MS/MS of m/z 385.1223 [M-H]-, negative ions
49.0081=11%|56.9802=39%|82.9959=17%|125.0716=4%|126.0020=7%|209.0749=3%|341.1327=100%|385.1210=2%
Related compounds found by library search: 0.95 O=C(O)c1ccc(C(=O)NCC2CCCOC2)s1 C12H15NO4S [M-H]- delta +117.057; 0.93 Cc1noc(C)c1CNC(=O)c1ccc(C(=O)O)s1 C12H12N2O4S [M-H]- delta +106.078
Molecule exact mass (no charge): 386.1300
Which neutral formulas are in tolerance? C20H22N2O4S (-1.2 ppm), C18H16F2N6O2 (-1.8 ppm), C20H19F5O2 (-2.4 ppm), C15H25F2O7P (-2.6 ppm), C11H21F6N4O2P (-2.7 ppm); 73 CHNOPSFCl formulas within 5 ppm
Based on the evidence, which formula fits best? C20H22N2O4S
What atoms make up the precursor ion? C20H21N2O4S-
Determine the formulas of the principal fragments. 341.1327 C19H21N2O2S-; 126.0020 C5H4NOS-; 82.9959 C4H3S-
SMILES: O=C(O)c1ccc(C(=O)NC2CCN(C(=O)CCc3ccccc3)CC2)s1
Substance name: 5-{[1-(3-phenylpropanoyl)piperidin-4-yl]carbamoyl}thiophene-2-carboxylic acid
Instrument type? Orbitrap ID-X
CE: merged NCE 15/20/60
